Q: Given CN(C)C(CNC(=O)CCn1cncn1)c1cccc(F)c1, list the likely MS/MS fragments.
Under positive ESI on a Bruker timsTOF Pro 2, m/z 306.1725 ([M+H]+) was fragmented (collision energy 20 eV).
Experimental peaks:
192.083,1000 (C11H11FNO+)
236.140,217
98.097,183
261.116,164 (C13H14FN4O+)
306.173,116 (C15H21FN5O+)
197.165,85
138.071,84 (C8H9FN+)
124.050,39 (C5H6N3O+)
Ion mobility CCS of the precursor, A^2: 168.8
